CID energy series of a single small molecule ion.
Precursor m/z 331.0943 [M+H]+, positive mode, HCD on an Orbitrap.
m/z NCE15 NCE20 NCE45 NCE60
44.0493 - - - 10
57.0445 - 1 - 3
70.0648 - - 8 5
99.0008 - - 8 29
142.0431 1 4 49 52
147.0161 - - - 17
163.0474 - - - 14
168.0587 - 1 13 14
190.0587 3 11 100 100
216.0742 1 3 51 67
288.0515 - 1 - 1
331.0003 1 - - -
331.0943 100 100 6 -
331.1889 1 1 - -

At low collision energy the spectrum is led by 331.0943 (C12H14F3N6S+); at high energy, 190.0587 (C7H7F3N3+) takes over.
fragments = 216.0742 C9H9F3N3+; 190.0587 C7H7F3N3+; 168.0587 C7H10N3S+; 147.0161 C5H2F3N2+; 142.0431 C5H8N3S+; 99.0008 C3H3N2S+
formula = C12H13F3N6S
smiles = Cc1nnc(N2CCN(c3cc(C(F)(F)F)ncn3)CC2)s1
